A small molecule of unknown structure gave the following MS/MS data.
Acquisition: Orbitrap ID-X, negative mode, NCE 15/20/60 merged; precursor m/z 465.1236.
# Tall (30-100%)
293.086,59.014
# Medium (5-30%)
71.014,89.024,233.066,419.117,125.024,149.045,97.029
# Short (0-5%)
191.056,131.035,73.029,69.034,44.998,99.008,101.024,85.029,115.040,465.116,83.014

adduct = [M+HCOO]-
formula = C17H24O12
smiles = Cc1occc(=O)c1OC1OC(COC2OCC(O)(CO)C2O)C(O)C(O)C1O
